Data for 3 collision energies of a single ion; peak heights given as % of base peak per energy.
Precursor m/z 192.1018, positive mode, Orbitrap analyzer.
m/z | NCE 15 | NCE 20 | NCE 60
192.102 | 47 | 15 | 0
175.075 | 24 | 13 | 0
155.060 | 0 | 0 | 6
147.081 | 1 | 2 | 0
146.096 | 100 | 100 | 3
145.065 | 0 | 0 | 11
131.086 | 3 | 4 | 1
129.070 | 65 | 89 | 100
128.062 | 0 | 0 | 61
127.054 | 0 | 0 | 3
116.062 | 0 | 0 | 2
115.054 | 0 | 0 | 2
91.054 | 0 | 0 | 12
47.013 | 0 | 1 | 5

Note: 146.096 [C10H12N+] is the top peak at low CE, replaced by 129.070 [C10H9+] once the energy is high.
Give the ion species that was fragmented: [M+H]+
Top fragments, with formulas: 175.075 C11H11O2+, 146.096 C10H12N+, 145.065 C10H9O+, 129.070 C10H9+, 128.062 C10H8+, 91.054 C7H7+
What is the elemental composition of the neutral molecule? C11H13NO2
Compound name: 2-Aminotetralin-2-carboxylic acid
Top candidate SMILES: NC1(C(=O)O)CCc2ccccc2C1
